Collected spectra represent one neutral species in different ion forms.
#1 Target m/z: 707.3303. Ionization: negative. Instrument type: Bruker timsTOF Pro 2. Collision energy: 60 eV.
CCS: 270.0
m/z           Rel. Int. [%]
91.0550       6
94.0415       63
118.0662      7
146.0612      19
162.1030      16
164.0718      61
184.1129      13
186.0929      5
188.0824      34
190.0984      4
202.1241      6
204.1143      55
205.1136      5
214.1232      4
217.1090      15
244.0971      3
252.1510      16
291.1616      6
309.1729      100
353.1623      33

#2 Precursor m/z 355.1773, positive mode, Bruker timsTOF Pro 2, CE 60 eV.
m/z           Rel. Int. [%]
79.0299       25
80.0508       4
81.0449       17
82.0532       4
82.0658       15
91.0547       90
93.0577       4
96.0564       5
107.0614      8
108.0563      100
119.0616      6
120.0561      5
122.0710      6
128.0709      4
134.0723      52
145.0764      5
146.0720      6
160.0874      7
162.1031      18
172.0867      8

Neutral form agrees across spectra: 354.1688 from 707.3303 as [2M-H]-, 354.1700 from 355.1773 as [M+H]+.
Formula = C19H22N4O3
Fragments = from the [M+H]+ precursor, 162.1031 C9H12N3+, 134.0723 C7H8N3+, 108.0563 C5H6N3+, 91.0547 C7H7+, 79.0299 C4H3N2+
Smiles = O=C(O)CN(Cc1ccccc1)C(=O)C1CCN(c2cnccn2)CC1
